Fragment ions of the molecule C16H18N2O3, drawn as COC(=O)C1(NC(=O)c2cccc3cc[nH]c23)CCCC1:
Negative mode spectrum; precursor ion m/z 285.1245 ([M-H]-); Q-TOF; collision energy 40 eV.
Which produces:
116.051|23 <C8H6N->
129.058|4
141.046|100 <C9H5N2->
156.082|14
209.109|30 <C14H13N2->
225.103|10 <C14H13N2O->
Ion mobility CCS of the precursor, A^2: 168.6
